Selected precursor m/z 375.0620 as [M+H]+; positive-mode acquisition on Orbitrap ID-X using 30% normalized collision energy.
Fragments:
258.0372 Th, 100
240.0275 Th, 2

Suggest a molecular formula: C15H13F3N2O4S
Annotated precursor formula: C15H14F3N2O4S+
Annotated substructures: amide, sulfone, benzene ring, pyridine, trifluoromethyl
Proposed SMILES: c1c(C(=O)N2CCS(=O)(=O)CC2)c(=O)[nH]c2c(C(F)(F)F)cccc12
